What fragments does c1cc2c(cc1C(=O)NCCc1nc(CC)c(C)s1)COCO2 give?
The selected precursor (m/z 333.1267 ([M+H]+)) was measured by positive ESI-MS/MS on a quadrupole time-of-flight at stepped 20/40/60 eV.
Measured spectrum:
# big peaks [30-100%]
133.029 [C8H5O2+] 154.069 [C8H12NS+] 333.127 [C17H21N2O3S+]
# mid-size peaks [5-30%]
77.039 [C6H5+] 105.034 [C7H5O+] 139.046 [C7H9NS+] 163.040 [C9H7O3+] 303.117 [C16H19N2O2S+]
